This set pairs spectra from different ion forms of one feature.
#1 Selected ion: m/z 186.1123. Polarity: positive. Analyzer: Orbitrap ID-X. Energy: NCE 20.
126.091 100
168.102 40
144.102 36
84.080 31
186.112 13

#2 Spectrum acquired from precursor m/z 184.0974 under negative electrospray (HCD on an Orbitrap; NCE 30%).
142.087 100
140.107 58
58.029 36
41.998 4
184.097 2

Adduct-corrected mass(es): 185.1050 from 186.1123 as [M+H]+, 185.1047 from 184.0974 as [M-H]-.
{"formula": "C9H15NO3", "fragments": "from the [M+H]+ precursor, 168.102 C9H14NO2+, 144.102 C7H14NO2+, 126.091 C7H12NO+, 84.080 C5H10N+", "name": "1-Acetyl-2-piperidineacetic Acid", "smiles": "CC(=O)N1CCCCC1CC(=O)O"}
